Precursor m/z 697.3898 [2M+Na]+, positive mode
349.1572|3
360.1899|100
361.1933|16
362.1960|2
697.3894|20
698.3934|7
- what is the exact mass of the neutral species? 337.2002
- What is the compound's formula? C17H27N3O4
- Which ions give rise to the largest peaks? 360.1899 C17H27N3NaO4+
- MS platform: Bruker timsTOF Pro 2
- Collision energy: 20 eV
- CCS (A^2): 253.3
